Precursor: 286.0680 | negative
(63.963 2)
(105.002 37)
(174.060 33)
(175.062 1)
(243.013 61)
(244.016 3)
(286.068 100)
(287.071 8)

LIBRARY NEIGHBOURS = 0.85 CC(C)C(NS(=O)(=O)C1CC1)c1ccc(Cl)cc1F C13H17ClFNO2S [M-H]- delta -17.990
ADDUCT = [M-H]-
NEUTRAL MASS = 287.0747
FORMULA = C13H18ClNO2S
FRAGMENTS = 243.013 C10H10ClNO2S-, 174.060 C7H12NO2S-, 105.002 C3H5O2S-
SMILES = CC(C)C(NS(=O)(=O)C1CC1)c1ccccc1Cl
INSTRUMENT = Bruker timsTOF Pro 2
COLLISION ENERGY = stepped 20/40/60 eV
CCS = 162.0
